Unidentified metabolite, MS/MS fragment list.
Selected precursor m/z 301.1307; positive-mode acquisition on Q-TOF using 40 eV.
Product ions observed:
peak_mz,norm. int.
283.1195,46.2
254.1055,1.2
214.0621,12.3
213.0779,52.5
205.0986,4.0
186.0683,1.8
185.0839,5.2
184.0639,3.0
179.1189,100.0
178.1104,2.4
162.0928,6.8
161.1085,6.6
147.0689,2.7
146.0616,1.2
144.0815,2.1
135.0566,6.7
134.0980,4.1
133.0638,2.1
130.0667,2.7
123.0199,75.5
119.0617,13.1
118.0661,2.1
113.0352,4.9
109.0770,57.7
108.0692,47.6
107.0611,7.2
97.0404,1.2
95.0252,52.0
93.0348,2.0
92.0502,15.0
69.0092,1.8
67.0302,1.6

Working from [M+H]+: M = 301.1307 - 1.0073 = 300.1234 Da.
37 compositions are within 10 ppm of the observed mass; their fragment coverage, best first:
C15H16N4O3 +3.9 ppm, 100%
C9H17N8O2P +7.4 ppm, 99%
C10H17ClN8O +6.8 ppm, 89%
C13H21N2O4P -1.6 ppm, 79%
The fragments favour C15H16N4O3 (+3.9 ppm; RDBE 10).
Given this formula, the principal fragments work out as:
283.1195 C15H15N4O2+, loss of water (H2O)
213.0779 C11H9N4O+, loss of C4H8O2
179.1189 C10H15N2O+, loss of C5H2N2O2
123.0199 C5H3N2O2+, loss of C10H14N2O
119.0617 C7H7N2+, loss of C8H10N2O3
109.0770 C6H9N2+, loss of C9H8N2O3
108.0692 C6H8N2+, loss of C9H9N2O3
95.0252 C4H3N2O+, loss of C11H14N2O2
92.0502 C6H6N+, loss of C9H11N3O3
Fragmentation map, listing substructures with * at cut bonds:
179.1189 *Nc1ccc(NC(=O)C(C)C)cc1
123.0199 *C(=O)c1ccc(=O)[nH]n1
109.0770 *Nc1ccc(N*)cc1
108.0692 *Nc1ccc(N*)cc1
Answer: C15H16N4O3, c1cc(NC(=O)c2ccc(=O)[nH]n2)ccc1NC(=O)C(C)C
